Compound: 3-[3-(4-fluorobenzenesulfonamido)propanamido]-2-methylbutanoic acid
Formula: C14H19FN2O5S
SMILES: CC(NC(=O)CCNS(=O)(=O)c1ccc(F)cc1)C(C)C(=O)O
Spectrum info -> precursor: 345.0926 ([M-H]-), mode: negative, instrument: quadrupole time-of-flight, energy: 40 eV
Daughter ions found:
110.0415:133 116.0711:54 158.9932:44 170.0822:35 174.0031:999 245.0408:70
CCS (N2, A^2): 171.9
